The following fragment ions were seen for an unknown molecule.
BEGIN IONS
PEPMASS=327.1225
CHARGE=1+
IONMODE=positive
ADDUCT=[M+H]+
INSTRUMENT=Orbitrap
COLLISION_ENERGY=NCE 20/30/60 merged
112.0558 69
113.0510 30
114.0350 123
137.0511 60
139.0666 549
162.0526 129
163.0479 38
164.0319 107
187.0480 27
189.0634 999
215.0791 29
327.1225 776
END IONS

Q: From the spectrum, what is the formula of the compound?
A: C15H14F4N4
Q: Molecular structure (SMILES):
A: Fc1ccc(N2CCN(c3ccc(C(F)(F)F)cn3)CC2)nc1
Q: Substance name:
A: 1-(5-fluoropyridin-2-yl)-4-[5-(trifluoromethyl)pyridin-2-yl]piperazine
